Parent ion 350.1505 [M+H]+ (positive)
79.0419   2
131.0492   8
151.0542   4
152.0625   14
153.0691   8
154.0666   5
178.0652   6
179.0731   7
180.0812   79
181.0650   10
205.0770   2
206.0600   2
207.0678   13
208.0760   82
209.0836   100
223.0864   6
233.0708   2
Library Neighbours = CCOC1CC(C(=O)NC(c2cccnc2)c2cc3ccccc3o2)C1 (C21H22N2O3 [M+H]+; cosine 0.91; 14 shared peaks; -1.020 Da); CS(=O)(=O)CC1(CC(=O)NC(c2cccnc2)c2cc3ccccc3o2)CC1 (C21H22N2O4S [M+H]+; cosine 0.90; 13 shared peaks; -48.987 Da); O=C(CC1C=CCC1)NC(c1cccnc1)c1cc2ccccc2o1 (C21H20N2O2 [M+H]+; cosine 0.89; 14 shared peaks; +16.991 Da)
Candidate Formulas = C20H19N3O3 (+1.7 ppm), C8H19F4N9S (+3.4 ppm), C16H23F3NO2P (+3.9 ppm), C11H24N7O2PS (-5.0 ppm), C17H29Cl2NS (+9.9 ppm); 66 CHNOPSFCl formulas within 10 ppm
Formula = C20H19N3O3
Fragments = 209.0836 C14H11NO+; 208.0760 C14H10NO+; 180.0812 C13H10N+
Smiles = O=C(NCC1CC1)C(=O)NC(c1cccnc1)c1cc2ccccc2o1
Name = N'-[(1-benzofuran-2-yl)(pyridin-3-yl)methyl]-N-(cyclopropylmethyl)ethanediamide
Instrument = Bruker timsTOF Pro 2
Collision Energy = 60 eV
Ccs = 198.8
